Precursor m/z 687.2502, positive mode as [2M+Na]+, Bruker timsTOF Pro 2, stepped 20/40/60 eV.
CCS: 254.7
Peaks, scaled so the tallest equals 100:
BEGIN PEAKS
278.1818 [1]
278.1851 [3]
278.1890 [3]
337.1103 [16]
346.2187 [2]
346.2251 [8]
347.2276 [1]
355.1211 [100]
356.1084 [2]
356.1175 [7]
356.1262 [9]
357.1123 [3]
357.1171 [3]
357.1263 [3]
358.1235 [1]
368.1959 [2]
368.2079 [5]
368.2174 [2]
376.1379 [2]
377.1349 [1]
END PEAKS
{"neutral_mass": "332.1307", "formula": "C16H20N4O2S", "smiles": "CCC(=O)N1CCCCC1C(=O)Nc1cc(-c2cccs2)n[nH]1"}
